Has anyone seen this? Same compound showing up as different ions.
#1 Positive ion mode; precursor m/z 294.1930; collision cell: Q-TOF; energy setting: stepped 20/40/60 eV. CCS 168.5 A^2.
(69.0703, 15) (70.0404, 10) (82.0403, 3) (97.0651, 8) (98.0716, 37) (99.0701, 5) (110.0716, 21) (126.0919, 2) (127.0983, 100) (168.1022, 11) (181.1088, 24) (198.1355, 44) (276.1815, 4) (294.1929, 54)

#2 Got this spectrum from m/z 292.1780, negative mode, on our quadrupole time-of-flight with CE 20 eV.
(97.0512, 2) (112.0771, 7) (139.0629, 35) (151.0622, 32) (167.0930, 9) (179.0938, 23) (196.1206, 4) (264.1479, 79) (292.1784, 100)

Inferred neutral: 293.1857 from 294.1930 as [M+H]+, 293.1853 from 292.1780 as [M-H]-
- Provide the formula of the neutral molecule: C14H23N5O2
- Major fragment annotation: from the [M-H]- precursor, 264.1479 C12H18N5O2-; 179.0938 C8H11N4O-; 167.0930 C7H11N4O-; 151.0622 C6H7N4O-; 139.0629 C5H7N4O-
- Structure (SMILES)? CCn1cnnc1CNC(=O)CCNC(=O)C1CCCC1
